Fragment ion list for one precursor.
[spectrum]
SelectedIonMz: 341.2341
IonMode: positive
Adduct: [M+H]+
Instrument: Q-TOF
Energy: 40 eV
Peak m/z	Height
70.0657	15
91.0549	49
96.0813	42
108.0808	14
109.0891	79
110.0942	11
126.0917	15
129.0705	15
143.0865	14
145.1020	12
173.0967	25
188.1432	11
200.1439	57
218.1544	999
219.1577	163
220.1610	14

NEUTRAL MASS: 340.2263
PRECURSOR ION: C20H29N4O+
FRAGMENTS: 218.1544 C14H20NO+, 200.1439 C14H18N+, 109.0891 C7H11N+
DIAGNOSTIC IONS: 91.0549 = benzyl/tropylium
FORMULA: C20H28N4O
RDBE: 9
GROUPS: alcohol, tertiary amine, benzene ring, piperidine
SMILES: OCC1(Cc2ccccc2)CCN(Cc2nnc3n2CCCC3)CC1
NAME: [4-benzyl-1-({5H,6H,7H,8H-[1,2,4]triazolo[4,3-a]pyridin-3-yl}methyl)piperidin-4-yl]methanol
